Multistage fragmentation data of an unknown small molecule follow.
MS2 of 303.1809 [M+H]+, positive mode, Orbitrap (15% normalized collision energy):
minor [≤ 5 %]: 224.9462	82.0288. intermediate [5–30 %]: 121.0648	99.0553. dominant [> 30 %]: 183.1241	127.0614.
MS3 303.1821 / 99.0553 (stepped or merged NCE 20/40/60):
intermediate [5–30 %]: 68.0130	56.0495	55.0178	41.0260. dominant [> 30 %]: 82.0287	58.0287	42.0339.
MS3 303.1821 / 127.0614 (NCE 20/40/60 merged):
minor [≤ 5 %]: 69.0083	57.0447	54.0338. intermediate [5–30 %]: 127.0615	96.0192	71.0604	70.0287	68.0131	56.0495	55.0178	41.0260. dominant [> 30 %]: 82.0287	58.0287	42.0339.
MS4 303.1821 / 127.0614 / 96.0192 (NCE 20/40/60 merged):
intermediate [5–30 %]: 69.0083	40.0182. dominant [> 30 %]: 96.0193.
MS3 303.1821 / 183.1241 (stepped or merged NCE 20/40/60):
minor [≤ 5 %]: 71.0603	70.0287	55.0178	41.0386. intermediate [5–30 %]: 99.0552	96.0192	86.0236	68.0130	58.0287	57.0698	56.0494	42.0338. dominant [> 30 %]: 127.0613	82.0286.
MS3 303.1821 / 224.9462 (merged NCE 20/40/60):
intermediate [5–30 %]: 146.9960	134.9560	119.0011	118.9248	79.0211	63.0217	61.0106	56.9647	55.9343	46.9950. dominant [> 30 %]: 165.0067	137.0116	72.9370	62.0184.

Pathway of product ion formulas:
C16H23N4O2+, minus C12H16O gives C4H7N4O+, minus CH5N gives C3H2N3O+
C16H23N4O2+, minus C8H8O gives C8H15N4O+
Q: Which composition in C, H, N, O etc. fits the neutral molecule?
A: C16H22N4O2
Q: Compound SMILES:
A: CC(c1cccc(O)c1)N(C)C(=O)c1cn(C(C)(C)C)nn1
